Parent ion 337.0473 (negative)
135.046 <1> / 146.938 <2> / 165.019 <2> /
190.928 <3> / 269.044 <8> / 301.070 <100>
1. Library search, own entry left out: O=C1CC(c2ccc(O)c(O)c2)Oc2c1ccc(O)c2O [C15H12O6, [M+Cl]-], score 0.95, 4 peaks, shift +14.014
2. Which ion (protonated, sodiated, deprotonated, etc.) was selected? [M+Cl]-
3. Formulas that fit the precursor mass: C15H9F3N4 (-0.1 ppm), C13H6N10 (+0.7 ppm), C16H14O6 (-3.8 ppm); 28 CHNOPSFCl formulas within 5 ppm
4. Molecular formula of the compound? C16H14O6
5. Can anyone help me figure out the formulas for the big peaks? 301.070 C16H13O6-; 269.044 C15H9O5-
6. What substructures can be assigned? ketone, phenol, methoxy, benzene ring
7. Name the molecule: Blumeatin
8. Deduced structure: c1(O)cc(O)cc(C2CC(=O)c3c(O)cc(OC)cc3O2)c1
9. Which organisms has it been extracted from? Vitex agnus-castus, Dodonaea viscosa
10. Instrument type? Orbitrap ID-X
11. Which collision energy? 15% (normalized)
